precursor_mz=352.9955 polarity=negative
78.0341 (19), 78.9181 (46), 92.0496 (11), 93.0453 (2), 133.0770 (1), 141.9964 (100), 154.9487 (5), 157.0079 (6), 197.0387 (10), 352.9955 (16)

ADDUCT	[M-H]-
FORMULA	C14H15BrN2O2S
SMILES	CC(C)(NS(=O)(=O)c1cccnc1)c1ccc(Br)cc1
INSTRUMENT	Bruker timsTOF Pro 2
COLLISION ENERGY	40 eV
CCS	170.1
